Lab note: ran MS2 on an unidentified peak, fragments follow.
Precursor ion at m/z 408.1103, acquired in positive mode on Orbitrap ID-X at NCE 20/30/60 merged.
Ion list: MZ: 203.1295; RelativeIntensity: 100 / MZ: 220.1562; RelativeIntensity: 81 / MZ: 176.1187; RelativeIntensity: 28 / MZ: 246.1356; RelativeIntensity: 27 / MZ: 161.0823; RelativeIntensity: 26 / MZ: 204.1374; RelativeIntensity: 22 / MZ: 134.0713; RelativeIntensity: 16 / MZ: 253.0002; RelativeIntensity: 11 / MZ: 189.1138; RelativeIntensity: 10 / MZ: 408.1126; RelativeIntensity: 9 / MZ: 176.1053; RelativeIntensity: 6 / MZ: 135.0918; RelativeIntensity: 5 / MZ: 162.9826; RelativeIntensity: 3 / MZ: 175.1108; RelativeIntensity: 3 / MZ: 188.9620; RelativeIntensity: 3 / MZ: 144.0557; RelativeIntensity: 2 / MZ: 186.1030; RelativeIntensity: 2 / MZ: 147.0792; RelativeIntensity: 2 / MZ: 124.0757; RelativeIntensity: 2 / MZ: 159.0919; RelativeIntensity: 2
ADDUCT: [M+H]+
FORMULA: C17H19Cl2N7O
SMILES: Cc1nn(C)c2nc(NNC(=O)Nc3cc(Cl)nc(Cl)c3)cc(C(C)C)c12
